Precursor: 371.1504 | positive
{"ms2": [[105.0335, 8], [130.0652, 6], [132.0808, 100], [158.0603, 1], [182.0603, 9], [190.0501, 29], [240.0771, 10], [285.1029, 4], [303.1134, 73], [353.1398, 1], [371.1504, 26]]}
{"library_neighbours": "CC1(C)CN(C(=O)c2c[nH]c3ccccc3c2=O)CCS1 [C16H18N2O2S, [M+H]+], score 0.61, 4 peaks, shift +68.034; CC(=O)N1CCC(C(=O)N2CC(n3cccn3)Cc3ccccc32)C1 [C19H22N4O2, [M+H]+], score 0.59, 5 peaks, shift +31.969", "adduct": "[M+H]+", "formula": "C22H18N4O2", "precursor_ion": "C22H19N4O2+", "fragments": "303.1134 C19H15N2O2+, 132.0808 C9H10N+, 130.0652 C9H8N+", "rdbe": "16", "smiles": "n1cccn1C1Cc2ccccc2N(C(=O)c2coc(-c3ccccc3)n2)C1", "instrument": "Orbitrap ID-X", "collision_energy": "NCE 20"}
